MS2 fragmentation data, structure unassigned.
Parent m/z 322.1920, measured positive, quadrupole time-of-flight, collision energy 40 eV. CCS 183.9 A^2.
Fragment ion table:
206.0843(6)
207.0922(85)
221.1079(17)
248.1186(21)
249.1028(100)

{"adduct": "[M+H]+", "formula": "C20H23N3O", "smiles": "CCC(C)NC(=O)CCc1nc2ccccc2n1-c1ccccc1"}
